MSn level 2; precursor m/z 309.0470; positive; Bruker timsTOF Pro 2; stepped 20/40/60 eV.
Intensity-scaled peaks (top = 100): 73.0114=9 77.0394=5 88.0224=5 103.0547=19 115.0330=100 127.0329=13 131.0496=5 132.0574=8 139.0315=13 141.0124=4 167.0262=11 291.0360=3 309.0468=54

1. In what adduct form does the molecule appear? [M+H]+
2. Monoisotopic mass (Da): 308.0386
3. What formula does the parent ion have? C14H14ClN2O2S+
4. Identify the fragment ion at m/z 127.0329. C5H7N2S+
5. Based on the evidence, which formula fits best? C14H13ClN2O2S
6. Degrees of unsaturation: 9
7. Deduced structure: Cc1cnc(NC(=O)C2COc3ccc(Cl)cc3C2)s1
